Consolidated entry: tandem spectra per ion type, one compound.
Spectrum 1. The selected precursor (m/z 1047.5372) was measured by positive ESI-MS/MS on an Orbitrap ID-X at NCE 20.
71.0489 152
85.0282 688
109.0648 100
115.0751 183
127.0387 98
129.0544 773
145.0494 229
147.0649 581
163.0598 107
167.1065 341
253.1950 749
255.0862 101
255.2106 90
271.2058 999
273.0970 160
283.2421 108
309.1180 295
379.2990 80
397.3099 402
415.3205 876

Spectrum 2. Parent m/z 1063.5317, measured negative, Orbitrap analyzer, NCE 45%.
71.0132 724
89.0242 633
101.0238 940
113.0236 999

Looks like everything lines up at 1064.5405 from 1047.5372 as [M+H-H2O]+, 1064.5390 from 1063.5317 as [M-H]- neutral.
Proposed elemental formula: C51H84O23
Interpreted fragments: from the [M-H]- precursor, 101.0238 C4H5O3-, 89.0242 C3H5O3-, 71.0132 C3H3O2-
Classification: Lipids and lipid-like molecules / Steroids and steroid derivatives
Structure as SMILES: CC(CCC1(O)OC2CC3C4CC=C5CC(OC6OC(CO)C(O)C(OC7OC(CO)C(O)C(O)C7O)C6OC6OC(C)C(O)C(O)C6O)CCC5(C)C4CCC3(C)C2C1C)COC1OC(CO)C(O)C(O)C1O
Organisms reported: Dioscorea spongiosa, Dioscorea zingiberensis, Dioscorea collettii, among others
